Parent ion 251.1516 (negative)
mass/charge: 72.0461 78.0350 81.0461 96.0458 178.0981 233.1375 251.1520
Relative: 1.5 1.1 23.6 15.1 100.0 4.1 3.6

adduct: [M-H]-
formula: C12H20N4O2
rdbe: 5
smiles: CNC(=O)CC1(O)CCCN(Cc2cc[nH]n2)C1
instrument: Bruker timsTOF Pro 2
collision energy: stepped 20/40/60 eV
ccs: 155.2
